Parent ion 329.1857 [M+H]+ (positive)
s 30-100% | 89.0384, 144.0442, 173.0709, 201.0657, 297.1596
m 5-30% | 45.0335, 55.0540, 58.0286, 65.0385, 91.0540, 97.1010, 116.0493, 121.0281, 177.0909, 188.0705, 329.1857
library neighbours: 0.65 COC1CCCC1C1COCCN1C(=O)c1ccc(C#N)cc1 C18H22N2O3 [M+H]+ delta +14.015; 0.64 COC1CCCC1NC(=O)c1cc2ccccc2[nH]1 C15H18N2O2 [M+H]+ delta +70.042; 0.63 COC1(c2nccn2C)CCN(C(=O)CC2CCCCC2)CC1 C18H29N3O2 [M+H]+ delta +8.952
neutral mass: 328.1787
candidate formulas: C9H22F2N8O3 (+0.4 ppm), C19H24N2O3 (-0.8 ppm), C13H25N6O2P (+2.3 ppm), C12H24N8OS (-2.9 ppm), C14H27F3N2OS (-3.6 ppm); 18 CHNOPSFCl formulas within 5 ppm
formula: C19H24N2O3
neutral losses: CH4O (methanol) to 297.1596
smiles: c1(C(=O)OC)cn(CC(=O)NC2CCCCCC2)c2ccccc12
name: 1-Cycloheptylcarbamoylmethyl-1H-indole-3-carboxylic acid methyl ester
instrument: Orbitrap ID-X, MSn scans merged into one pseudo-MS2
collision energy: NCE 15/20/30/40/60 merged
